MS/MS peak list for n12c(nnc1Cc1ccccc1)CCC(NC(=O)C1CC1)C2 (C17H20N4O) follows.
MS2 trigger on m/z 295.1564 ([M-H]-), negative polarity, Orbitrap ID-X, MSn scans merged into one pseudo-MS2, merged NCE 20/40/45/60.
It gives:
SMALL PEAKS (up to 5%): 171.0800 / 55.0296 / 208.0878 / 95.0490 / 83.0496 / 211.0990 / 184.0879
MID-SIZE PEAKS (5 to 30%): 41.9981 / 116.0506
BIG PEAKS (over 30%): 295.1564 / 172.0878 / 210.1035 / 84.0450
